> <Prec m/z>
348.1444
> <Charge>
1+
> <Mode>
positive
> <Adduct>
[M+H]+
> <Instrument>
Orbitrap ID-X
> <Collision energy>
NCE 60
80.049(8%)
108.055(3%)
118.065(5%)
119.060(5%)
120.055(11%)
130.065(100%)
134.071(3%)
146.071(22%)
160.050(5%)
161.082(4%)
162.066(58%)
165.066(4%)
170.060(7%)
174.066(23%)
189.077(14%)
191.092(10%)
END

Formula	C19H17N5O2
Smiles	O=C(Cc1c[nH]c2ccccc12)N1CCc2nc3cc[nH]n3c(=O)c2C1
Name	7-[2-(1H-indol-3-yl)acetyl]-5,6,7,8-tetrahydropyrazolo[1,5-a]pyrido[4,3-d]pyrimidin-9(1H)-one
